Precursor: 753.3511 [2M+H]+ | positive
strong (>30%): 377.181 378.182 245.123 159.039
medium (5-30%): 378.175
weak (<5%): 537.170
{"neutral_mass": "376.1711", "formula": "C19H22F2N4O2", "instrument": "Bruker timsTOF Pro 2", "collision_energy": "20/40/60 eV combined", "ccs": "275.6"}
